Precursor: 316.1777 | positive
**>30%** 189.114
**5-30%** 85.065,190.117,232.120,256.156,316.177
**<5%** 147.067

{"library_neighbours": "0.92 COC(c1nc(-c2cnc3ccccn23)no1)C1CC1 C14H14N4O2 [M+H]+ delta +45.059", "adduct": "[M+H]+", "formula": "C16H21N5O2", "fragments": "256.156 C14H18N5+, 232.120 C11H14N5O+, 189.114 C10H13N4+, 85.065 C5H9O+", "smiles": "C1CC1C(OC)c1nc(-c2cnc(C3CCCC3)nc2N)no1", "instrument": "Bruker timsTOF Pro 2", "collision_energy": "40 eV", "ccs": "183.3"}
